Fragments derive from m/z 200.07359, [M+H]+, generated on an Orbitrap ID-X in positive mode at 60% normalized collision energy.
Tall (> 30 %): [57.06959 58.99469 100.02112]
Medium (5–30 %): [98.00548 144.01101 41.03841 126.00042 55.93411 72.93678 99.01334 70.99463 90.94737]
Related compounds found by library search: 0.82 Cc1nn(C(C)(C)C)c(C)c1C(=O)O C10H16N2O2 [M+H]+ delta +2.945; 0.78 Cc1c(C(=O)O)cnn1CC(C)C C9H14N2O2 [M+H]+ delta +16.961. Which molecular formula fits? C9H13NO2S. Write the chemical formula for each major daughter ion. 144.01101 C5H6NO2S+; 100.02112 C4H6NS+; 98.00548 C4H4NS+; 57.06959 C4H9+; 41.03841 C3H5+. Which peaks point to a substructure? 57.06959 = butyl cation. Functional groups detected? carboxylic acid; thiazole. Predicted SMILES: CC(C)(C)Cc1ncc(C(=O)O)s1.
